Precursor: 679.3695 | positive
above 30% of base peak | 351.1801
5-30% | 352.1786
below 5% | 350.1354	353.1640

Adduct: [2M+Na]+
Neutral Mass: 328.1899
Formula: C18H24N4O2
Fragments: 351.1801 C18H24N4NaO2+
Instrument: Bruker timsTOF Pro 2
Collision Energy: 20 eV
Ccs: 253.9
